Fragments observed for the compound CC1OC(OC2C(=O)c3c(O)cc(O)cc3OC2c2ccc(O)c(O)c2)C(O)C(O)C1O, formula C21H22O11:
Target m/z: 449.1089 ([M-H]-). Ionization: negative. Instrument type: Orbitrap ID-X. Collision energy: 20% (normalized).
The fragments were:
125.0237	11	C6H5O3-
151.0029	100	C7H3O4-
169.0134	2	C7H5O5-
177.0185	2	C9H5O4-
178.9978	7	C8H3O5-
285.0396	49	C15H9O6-
297.0969	5	C14H17O7-
302.0423	6	C15H10O7-
303.0501	58	C15H11O7-
323.0763	4	C15H15O8-
449.1085	27	C21H21O11-
